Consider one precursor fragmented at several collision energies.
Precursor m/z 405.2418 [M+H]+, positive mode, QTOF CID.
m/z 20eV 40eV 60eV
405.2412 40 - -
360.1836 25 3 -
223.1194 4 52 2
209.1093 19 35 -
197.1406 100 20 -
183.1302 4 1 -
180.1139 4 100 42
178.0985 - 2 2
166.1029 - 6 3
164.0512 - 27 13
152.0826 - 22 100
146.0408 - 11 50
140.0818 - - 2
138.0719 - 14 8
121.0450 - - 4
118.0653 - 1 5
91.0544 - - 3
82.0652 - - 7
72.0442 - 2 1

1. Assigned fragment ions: 360.1836 C18H23FN5O2+; 223.1194 C10H15N4O2+; 209.1093 C11H14FN2O+; 164.0512 C9H7FNO+; 146.0408 C9H5FN+; 138.0719 C8H9FN+
2. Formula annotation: C20H29FN6O2
3. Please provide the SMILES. CN(C)C(CNC(=O)NCCCn1nc2n(c1=O)CCCC2)c1cccc(F)c1
